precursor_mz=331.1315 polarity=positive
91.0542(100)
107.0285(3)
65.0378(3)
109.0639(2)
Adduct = [M+NH4]+
Neutral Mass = 313.0984
Candidate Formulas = C14H19NO5S (-2.3 ppm), C11H21Cl2N3O3 (+5.4 ppm), C18H19NS2 (+5.7 ppm), C10H21ClN3O4P (+5.9 ppm), C11H18ClF2N3O3 (-8.9 ppm); 43 CHNOPSFCl formulas within 10 ppm
Formula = C14H19NO5S
Fragments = 91.0542 C7H7+
Groups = ester; sulfonamide; benzene ring
Smiles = C1CC(COC(=O)CNS(=O)(=O)c2ccc(C)cc2)CO1
Instrument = Bruker timsTOF Pro 2
Collision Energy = 60 eV
Ccs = 175.9
